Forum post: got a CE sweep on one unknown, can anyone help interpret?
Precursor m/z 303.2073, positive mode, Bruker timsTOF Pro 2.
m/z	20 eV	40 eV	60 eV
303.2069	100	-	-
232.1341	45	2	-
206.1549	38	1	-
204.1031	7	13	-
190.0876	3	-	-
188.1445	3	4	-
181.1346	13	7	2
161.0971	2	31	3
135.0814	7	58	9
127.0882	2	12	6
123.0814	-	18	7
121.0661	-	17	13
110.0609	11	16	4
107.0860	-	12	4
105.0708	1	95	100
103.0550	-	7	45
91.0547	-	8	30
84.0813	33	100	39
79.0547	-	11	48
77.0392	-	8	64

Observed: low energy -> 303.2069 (C18H27N2O2+) base peak; high energy -> 105.0708 (C8H9+) base peak.
- What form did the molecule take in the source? [M+H]+
- Fragmentation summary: 232.1341 C14H18NO2+; 206.1549 C13H20NO+; 204.1031 C12H14NO2+; 181.1346 C10H17N2O+; 161.0971 C11H13O+; 135.0814 C9H11O+; 127.0882 C6H11N2O+; 123.0814 C8H11O+
- Elemental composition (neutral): C18H26N2O2
- Report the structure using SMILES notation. Cc1ccc(C)c(OC2CCN(C(=O)NCC3CC3)CC2)c1
- Which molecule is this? N-(cyclopropylmethyl)-4-(2,5-dimethylphenoxy)piperidine-1-carboxamide
